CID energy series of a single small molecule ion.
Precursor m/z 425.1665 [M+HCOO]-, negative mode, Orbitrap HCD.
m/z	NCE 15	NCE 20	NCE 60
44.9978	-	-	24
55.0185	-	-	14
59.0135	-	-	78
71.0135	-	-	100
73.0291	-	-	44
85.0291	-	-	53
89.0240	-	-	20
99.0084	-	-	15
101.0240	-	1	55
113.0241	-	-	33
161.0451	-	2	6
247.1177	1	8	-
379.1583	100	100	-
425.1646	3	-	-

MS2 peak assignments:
113.0241 C5H5O3-, 101.0240 C4H5O3-, 99.0084 C4H3O3-, 89.0240 C3H5O3-, 85.0291 C4H5O2-, 73.0291 C3H5O2-, 71.0135 C3H3O2-, 59.0135 C2H3O2-
Formula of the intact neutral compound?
C16H28O10
Identify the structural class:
Organic oxygen compounds > Organooxygen compounds > Carbohydrates and carbohydrate conjugates
Putative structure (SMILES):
C=CC(C)(C)OC1OC(COC2OCC(O)(CO)C2O)C(O)C(O)C1O
Detected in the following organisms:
Glehnia littoralis
